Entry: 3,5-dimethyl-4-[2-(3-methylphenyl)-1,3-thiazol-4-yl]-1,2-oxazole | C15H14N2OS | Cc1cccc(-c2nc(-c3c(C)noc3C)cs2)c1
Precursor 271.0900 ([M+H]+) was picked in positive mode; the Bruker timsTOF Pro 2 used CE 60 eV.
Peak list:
70.9951 69
85.0108 91
91.0546 523 C7H7+
95.9906 68
110.0062 34
111.0138 53
112.0220 64
116.0497 48
118.0657 999
134.0189 36
135.0267 304
241.0440 32 C13H9N2OS+
Ion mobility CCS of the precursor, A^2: 164.5
